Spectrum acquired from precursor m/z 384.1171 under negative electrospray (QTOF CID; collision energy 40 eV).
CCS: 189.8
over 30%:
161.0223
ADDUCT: [M+HCOO]-
CANDIDATE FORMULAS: C14H13N9O2 (-1.0 ppm), C16H16F3N3O2 (-1.7 ppm), C12H22ClN3O6 (-2.4 ppm), C16H19F2N3OS (-8.2 ppm), C9H19FN7O4P (-9.2 ppm); 62 CHNOPSFCl formulas within 10 ppm
FORMULA: C16H16F3N3O2
FRAGMENTS: 161.0223 C7H4F3O-
RDBE: 9
SMILES: O=C(NCCOc1ccccc1C(F)(F)F)NCc1ccncc1
